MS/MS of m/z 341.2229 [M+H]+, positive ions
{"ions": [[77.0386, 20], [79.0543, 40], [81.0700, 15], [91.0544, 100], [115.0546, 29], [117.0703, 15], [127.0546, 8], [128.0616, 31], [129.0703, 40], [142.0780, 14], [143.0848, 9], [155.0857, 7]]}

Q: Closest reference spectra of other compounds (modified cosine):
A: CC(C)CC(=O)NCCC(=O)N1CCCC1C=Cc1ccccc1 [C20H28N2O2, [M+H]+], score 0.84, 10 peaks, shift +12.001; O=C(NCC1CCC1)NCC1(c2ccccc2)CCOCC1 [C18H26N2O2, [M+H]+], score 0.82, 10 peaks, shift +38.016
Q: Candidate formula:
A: C21H28N2O2
Q: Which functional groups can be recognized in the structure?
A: urea; benzene ring; pyrrolidine
Q: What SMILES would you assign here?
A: O=C(NC1CCOC12CCCC2)N1CC2CC(c3ccccc3)C2C1
Q: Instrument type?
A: Bruker timsTOF Pro 2
Q: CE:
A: 60 eV
Q: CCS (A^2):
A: 189.5
